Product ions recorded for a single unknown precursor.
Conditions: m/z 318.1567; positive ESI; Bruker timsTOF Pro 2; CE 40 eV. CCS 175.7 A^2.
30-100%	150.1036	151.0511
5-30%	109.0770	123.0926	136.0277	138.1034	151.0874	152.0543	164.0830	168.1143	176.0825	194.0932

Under [M+H]+, neutral M equals 318.1567 - 1.0073 = 317.1494 Da.
Considering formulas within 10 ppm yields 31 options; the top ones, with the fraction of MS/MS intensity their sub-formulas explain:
C12H20FN5O4 -1.6 ppm, 95%
C15H19N5O3 +2.0 ppm, 97%
C9H20N9O2P +5.3 ppm, 97%
Candidate C15H19N5O3 preferred (+2.0 ppm, RDBE 9); candidates such as C9H20N9O2P achieve the same coverage only with more heteroatom kinds.
Fragments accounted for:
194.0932 C9H12N3O2+, loss of C6H8N2O
176.0825 C9H10N3O+, loss of C6H10N2O2
168.1143 C8H14N3O+, loss of C7H6N2O2
151.0511 C7H7N2O2+, loss of C8H13N3O
150.1036 C8H12N3+, loss of C7H8N2O3
138.1034 C7H12N3+, loss of C8H8N2O3
123.0926 C7H11N2+, loss of C8H9N3O3
Product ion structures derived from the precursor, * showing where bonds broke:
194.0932 *C(=O)NC1CCOC1c1nccn1C
168.1143 *NC1CCOC1c1nccn1C
151.0511 *C(=O)Nc1ccc(OC)nc1
Conclusion: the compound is COc1ccc(NC(=O)NC2CCOC2c2nccn2C)cn1, formula C15H19N5O3.
